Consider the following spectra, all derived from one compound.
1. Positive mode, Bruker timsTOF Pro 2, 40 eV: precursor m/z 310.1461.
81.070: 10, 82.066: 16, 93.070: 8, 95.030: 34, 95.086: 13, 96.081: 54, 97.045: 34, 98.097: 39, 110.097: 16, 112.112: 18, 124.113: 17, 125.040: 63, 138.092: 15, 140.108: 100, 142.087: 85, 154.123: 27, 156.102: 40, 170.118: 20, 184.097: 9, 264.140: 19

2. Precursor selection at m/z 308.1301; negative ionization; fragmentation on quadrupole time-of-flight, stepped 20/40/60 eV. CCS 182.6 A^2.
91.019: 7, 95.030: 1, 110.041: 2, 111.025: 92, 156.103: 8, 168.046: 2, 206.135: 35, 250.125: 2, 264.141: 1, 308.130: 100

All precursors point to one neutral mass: 309.1388 from 310.1461 as [M+H]+; 309.1374 from 308.1301 as [M-H]-.
Question: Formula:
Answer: C16H20FNO4
Question: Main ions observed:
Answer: from the [M+H]+ precursor, 156.102 C8H14NO2+, 142.087 C7H12NO2+, 140.108 C8H14NO+, 125.040 C7H6FO+, 96.081 C6H10N+
Question: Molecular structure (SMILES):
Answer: O=C(O)CC1CCCN(C(=O)COc2cccc(F)c2)CC1
Question: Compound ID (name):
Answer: 2-{1-[2-(3-fluorophenoxy)acetyl]azepan-4-yl}acetic acid
